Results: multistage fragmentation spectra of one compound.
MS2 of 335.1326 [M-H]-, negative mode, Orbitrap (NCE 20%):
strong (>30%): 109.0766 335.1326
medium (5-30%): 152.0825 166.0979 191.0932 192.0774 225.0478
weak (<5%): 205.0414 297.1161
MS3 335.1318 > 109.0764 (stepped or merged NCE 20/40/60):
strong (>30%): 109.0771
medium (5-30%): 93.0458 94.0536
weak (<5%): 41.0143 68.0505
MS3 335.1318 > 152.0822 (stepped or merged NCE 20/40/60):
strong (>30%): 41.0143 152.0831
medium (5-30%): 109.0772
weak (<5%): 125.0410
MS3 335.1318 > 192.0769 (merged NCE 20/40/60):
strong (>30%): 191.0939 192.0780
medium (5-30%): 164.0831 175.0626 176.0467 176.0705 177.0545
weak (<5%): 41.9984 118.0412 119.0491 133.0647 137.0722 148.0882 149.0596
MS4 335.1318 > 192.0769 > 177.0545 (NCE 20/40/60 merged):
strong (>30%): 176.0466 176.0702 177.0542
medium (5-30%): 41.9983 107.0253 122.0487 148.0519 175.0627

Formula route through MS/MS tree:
C16H17F2N4O2- -(C10H8F2N2O2)-> C6H9N2-
C16H17F2N4O2- -(C9H7F2NO)-> C7H10N3O-
C16H17F2N4O2- -(C7H7F2N)-> C9H10N3O2- -(CH3)-> C8H7N3O2-
Empirical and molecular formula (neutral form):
C16H18F2N4O2
Enter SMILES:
CCc1nc(N)n(CC(=O)NCc2ccc(F)cc2F)c(=O)c1C
